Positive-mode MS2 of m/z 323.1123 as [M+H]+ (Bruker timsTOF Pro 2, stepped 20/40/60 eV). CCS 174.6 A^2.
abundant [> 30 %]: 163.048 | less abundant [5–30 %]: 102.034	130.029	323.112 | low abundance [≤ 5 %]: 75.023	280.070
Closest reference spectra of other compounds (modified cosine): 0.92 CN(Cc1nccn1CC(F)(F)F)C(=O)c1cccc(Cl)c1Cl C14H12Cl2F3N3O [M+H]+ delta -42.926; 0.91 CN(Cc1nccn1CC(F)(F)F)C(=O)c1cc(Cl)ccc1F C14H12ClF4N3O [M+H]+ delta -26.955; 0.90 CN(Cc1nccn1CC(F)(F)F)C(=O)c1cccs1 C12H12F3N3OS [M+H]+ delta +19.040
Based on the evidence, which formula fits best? C15H13F3N4O
Which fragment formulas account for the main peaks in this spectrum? 280.070 C13H9F3N3O+, 163.048 C6H6F3N2+, 130.029 C8H4NO+, 102.034 C7H4N+
Which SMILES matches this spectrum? c1c(C#N)cccc1C(=O)N(C)Cc1nccn1CC(F)(F)F
